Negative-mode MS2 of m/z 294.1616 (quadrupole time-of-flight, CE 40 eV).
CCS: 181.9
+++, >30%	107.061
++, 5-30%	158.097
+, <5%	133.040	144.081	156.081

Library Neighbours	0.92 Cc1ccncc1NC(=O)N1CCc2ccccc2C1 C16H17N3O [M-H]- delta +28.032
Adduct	[M-H]-
Neutral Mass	295.1685
Formula	C18H21N3O
Rdbe	10
Smiles	Cc1cc(C)c2c(c1)CCN(C(=O)Nc1ccnc(C)c1)C2
